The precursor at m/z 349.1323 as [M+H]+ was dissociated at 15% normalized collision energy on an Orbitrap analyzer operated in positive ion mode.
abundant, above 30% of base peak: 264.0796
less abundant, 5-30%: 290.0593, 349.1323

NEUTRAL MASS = 348.1256
FORMULA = C16H20N4O3S
FRAGMENTS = 290.0593 C13H12N3O3S+, 264.0796 C12H14N3O2S+
CLASS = Organoheterocyclic compounds > Pyridines and derivatives > Pyridinesulfonamides
SMILES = Cc1cccc(Nc2ccncc2S(=O)(=O)NC(=O)NC(C)C)c1
NAME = Torasemide
